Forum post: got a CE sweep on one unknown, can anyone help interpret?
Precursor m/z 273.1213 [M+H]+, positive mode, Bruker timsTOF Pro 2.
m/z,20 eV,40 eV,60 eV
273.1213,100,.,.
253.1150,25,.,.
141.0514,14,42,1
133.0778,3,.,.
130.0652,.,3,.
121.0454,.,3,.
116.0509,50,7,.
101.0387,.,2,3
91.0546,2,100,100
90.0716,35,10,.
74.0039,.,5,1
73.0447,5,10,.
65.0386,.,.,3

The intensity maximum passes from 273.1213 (C13H16F3N2O+) at low energy to 91.0546 (C7H7+) at high energy.
FORMULA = C13H15F3N2O
SMILES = O=C(NC(c1ccccc1)C(F)F)N1CC(CF)C1
NAME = N-(2,2-difluoro-1-phenylethyl)-3-(fluoromethyl)azetidine-1-carboxamide
